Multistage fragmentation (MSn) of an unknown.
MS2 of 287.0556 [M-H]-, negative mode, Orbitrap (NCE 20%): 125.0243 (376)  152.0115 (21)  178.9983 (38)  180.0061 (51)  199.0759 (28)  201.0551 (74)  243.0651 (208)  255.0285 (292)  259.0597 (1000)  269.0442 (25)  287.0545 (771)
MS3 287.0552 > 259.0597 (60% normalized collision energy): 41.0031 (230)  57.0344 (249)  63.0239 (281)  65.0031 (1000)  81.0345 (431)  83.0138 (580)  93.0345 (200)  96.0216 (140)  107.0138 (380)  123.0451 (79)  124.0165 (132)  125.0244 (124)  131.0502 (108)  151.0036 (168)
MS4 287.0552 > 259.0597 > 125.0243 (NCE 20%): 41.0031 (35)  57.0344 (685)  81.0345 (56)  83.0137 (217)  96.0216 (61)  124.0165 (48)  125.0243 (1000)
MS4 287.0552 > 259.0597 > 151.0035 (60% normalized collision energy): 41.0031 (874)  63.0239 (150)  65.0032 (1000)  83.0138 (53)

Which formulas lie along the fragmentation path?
C15H11O6- -(CO)-> C14H11O5- -(C8H6O2)-> C6H5O3-
C15H11O6- -(CO)-> C14H11O5- -(C7H8O)-> C7H3O4-
{"formula": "C15H12O6", "class": "Aurone flavonoids / Auronols", "smiles": "c1cc(O)ccc1CC1(O)Oc2cc(O)cc(O)c2C1=O", "name": "Maesopsin"}
